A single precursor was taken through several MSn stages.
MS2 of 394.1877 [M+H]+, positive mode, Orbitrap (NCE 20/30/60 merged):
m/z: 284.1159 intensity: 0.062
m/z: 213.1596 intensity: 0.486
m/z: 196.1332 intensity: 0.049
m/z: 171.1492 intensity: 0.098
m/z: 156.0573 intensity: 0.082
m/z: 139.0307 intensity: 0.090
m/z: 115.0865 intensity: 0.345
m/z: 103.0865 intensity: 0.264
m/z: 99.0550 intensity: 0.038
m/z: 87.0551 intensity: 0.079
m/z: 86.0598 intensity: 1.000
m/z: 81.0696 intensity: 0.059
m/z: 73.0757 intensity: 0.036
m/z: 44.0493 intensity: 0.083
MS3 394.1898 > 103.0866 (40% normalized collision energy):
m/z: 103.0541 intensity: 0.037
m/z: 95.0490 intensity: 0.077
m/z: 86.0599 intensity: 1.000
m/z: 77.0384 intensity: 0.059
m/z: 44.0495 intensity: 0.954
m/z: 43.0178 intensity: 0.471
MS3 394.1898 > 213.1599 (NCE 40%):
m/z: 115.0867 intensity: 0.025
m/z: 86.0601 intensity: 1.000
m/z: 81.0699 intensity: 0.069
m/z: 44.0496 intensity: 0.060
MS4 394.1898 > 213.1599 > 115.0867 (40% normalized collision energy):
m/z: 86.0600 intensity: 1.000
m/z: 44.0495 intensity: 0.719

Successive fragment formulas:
C20H29ClN3O3+ -(C9H8ClNO)-> C11H21N2O2+ -(C6H10O)-> C5H11N2O+
FORMULA: C20H28ClN3O3
SMILES: CC(=O)N1CCN(C(=O)NCCc2ccc(Cl)cc2)CCC12CCOCC2
NAME: 7-acetyl-N-[2-(4-chlorophenyl)ethyl]-3-oxa-7,10-diazaspiro[5.6]dodecane-10-carboxamide
